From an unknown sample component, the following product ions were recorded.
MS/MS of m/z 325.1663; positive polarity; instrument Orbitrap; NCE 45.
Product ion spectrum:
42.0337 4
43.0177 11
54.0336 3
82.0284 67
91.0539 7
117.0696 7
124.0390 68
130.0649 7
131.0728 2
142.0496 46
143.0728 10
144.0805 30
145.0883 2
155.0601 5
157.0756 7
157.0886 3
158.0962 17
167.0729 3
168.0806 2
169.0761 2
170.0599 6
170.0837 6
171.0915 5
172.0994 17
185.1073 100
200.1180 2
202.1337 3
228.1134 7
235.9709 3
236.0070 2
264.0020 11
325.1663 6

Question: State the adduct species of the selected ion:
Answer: [M+H]+
Question: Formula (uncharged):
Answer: C18H20N4O2
Question: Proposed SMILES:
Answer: Cc1noc(C)c1C(=O)NCCc1ccc(-c2cnn(C)c2)cc1
